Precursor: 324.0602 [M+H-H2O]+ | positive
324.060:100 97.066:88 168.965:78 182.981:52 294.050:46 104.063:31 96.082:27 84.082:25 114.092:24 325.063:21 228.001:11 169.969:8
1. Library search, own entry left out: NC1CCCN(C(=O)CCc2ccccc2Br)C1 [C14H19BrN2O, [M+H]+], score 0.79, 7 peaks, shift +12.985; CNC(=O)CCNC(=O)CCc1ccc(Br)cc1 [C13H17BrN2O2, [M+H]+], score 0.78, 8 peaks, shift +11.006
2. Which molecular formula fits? C15H20BrNO3
3. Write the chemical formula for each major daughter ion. 182.981 C8H8Br+, 168.965 C7H6Br+, 97.066 C6H9O+
4. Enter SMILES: C1COCCC1(O)CNC(=O)CCc1ccc(Br)cc1
5. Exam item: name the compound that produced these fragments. 3-(4-bromophenyl)-N-[(4-hydroxyoxan-4-yl)methyl]propanamide
6. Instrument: Bruker timsTOF Pro 2
7. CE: stepped 20/40/60 eV
8. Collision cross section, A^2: 168.4
